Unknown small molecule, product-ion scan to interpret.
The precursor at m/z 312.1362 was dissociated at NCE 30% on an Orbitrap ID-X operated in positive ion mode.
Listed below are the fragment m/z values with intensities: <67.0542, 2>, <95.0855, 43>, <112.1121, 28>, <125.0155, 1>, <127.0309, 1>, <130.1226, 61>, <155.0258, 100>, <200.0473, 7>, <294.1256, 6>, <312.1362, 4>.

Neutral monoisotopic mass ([M+H]+): 312.1362 - 1.0073 = 311.1289 Da
17 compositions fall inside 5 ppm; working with C16H22ClNO3 (+0.3 ppm; RDBE 6).
The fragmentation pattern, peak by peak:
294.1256 C16H21ClNO2+, loss of water (H2O)
200.0473 C9H11ClNO2+, loss of C7H12O
155.0258 C8H8ClO+, loss of C8H15NO2
130.1226 C7H16NO+, loss of C9H7ClO2
112.1121 C7H14N+, loss of C9H9ClO3
95.0855 C7H11+, loss of C9H12ClNO3
Substructures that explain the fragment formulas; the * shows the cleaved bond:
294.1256 *CC1CCCCC1NC(=O)Cc1cc(Cl)ccc1OC
200.0473 *NC(=O)Cc1cc(Cl)ccc1OC
155.0258 *Cc1cc(Cl)ccc1OC
130.1226 *NC1CCCCC1CO
Formula C16H22ClNO3 - structure COc1ccc(Cl)cc1CC(=O)NC1CCCCC1CO.
